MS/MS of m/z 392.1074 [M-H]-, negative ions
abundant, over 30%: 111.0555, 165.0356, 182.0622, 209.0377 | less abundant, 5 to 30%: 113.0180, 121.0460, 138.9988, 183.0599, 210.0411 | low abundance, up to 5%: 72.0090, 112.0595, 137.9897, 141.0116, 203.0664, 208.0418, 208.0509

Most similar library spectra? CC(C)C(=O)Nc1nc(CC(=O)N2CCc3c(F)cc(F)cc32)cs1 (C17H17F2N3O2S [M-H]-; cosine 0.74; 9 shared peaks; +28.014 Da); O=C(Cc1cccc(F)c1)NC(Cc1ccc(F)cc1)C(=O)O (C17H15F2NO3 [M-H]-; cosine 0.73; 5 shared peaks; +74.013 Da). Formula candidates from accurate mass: C18H20FN3O4S (-3.0 ppm), C11H25FN3O7PS (+3.0 ppm), C11H14F3N9O4 (+6.6 ppm), C11H22F2N3O8P (+8.7 ppm), C16H25ClFN3OS2 (+8.9 ppm); 147 CHNOPSFCl formulas within 10 ppm. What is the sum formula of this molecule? C18H20FN3O4S. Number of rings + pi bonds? 10. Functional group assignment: carboxylic acid; amide; benzene ring; thiazole; aryl fluoride. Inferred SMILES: CC(C)C(=O)Nc1nc(CC(=O)NC(Cc2ccc(F)cc2)C(=O)O)cs1. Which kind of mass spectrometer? Bruker timsTOF Pro 2. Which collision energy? 40 eV. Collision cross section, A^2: 203.9.
